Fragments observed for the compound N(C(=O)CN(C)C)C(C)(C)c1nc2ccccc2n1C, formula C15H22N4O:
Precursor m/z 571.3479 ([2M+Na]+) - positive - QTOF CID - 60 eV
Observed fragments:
297.1689	1.00;
165.1003	0.12;
212.1167	0.07
CCS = 236.1
